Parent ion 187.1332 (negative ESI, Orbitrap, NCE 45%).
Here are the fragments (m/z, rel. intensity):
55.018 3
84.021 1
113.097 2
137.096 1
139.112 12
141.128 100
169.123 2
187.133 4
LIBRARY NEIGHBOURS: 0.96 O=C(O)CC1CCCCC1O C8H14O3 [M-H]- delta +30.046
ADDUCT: [M-H]-
FORMULA: C10H20O3
FRAGMENTS: 141.128 C9H17O-; 139.112 C9H15O-; 55.018 C3H3O-
NEUTRAL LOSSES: CH2O2 (formic acid (or H2O + CO)) to 141.128
RDBE: 1
CLASS: Hydroxy acids and derivatives
SMILES: CCCCCCCCC(O)C(=O)O
NAME: hydroxydecanoic acid
